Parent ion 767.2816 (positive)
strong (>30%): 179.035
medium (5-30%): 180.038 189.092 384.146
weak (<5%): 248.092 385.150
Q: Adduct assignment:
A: [2M+H]+
Q: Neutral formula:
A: C21H21NO6
Q: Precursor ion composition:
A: C42H43N2O12+
Q: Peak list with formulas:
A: 384.146 C21H22NO6+; 248.092 C13H14NO4+; 189.092 C12H13O2+; 179.035 C9H7O4+
Q: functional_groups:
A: carboxylic acid, amide, benzene ring, pyrrolidine
Q: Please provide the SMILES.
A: O=C(O)COc1ccc(C(=O)N2CCCC2c2cccc3c2OCCO3)cc1
Q: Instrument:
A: Bruker timsTOF Pro 2
Q: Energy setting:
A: 60 eV
Q: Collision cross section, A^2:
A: 260.4
